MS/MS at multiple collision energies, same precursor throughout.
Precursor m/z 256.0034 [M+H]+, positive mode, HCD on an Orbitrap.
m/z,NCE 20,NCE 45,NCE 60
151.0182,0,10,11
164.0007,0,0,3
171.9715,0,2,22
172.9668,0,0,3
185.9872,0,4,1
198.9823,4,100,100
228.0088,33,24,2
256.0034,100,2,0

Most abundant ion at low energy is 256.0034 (C10H8Cl2N3O+); at high energy it is 198.9823 (C8H5Cl2N2+).
1. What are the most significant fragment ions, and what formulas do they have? 228.0088 C9H8Cl2N3+, 198.9823 C8H5Cl2N2+, 171.9715 C7H4Cl2N+, 151.0182 C8H6ClN+
2. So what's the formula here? C10H7Cl2N3O
3. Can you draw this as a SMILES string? O=C1CN2Cc3c(ccc(Cl)c3Cl)NC2=N1
4. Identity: anagrelide
